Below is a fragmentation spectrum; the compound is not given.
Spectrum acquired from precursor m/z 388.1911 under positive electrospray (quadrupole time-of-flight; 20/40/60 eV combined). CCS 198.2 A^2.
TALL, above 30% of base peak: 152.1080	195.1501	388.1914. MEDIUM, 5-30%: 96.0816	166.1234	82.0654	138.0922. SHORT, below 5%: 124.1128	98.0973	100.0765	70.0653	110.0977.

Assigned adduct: [M+H]+. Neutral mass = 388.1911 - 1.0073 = 387.1838 Da.
Accurate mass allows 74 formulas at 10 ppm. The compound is C20H26ClN5O (+3.2 ppm, 10 rings plus double bonds).
Sub-formulas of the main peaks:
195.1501 C11H19N2O+, loss of C9H8ClN3
166.1234 C10H16NO+, loss of C10H11ClN4
152.1080 C9H14NO+, loss of C11H13ClN4
96.0816 C6H10N+, loss of C14H17ClN4O
82.0654 C5H8N+, loss of C15H19ClN4O
Hit: 1'-{[5-(4-chlorophenyl)-4-methyl-4H-1,2,4-triazol-3-yl]methyl}-[1,4'-bipiperidin]-2-one, C20H26ClN5O, Cn1c(CN2CCC(N3CCCCC3=O)CC2)nnc1-c1ccc(Cl)cc1
